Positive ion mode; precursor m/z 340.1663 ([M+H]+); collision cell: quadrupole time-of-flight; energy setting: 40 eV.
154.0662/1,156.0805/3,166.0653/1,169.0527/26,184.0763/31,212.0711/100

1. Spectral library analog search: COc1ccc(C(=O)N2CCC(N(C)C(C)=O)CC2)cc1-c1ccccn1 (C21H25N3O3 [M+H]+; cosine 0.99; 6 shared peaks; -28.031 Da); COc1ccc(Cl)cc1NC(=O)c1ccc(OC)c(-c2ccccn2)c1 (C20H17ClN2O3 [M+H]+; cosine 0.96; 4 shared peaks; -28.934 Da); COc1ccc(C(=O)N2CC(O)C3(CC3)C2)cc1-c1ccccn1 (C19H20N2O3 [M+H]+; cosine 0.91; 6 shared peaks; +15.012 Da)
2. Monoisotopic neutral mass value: 339.1583
3. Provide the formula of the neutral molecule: C19H21N3O3
4. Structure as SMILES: CC1CN(C(=O)c2ccc(OC)c(-c3ccccn3)c2)CC1C(N)=O
